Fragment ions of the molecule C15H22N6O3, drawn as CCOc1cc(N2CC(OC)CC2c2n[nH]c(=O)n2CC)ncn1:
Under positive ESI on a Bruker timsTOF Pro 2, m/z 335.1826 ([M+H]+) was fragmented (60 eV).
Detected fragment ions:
162.067	100
118.031	34
136.052	30
124.040	25
135.056	18
96.045	14
93.046	10
95.025	9
CCS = 181.4
